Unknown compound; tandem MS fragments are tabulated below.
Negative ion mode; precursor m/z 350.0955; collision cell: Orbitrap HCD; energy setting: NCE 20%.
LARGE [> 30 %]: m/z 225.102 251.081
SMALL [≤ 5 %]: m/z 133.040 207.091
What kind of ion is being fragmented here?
[M-H]-
Formula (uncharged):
C19H17N3O2S
Assigned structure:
Cc1ccccc1C(=O)Nc1ccccc1NC(=O)Nc1cccs1
